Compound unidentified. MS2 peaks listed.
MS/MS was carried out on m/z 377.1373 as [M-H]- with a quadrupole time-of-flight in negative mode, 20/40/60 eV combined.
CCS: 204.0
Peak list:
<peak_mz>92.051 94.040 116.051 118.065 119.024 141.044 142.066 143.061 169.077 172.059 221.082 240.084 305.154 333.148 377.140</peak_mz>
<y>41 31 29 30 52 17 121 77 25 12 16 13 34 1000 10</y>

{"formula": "C19H18N6O3", "smiles": "O=C(O)c1cc(C(=O)N2CCN(c3ncccn3)CC2)n(-c2ccccc2)n1"}
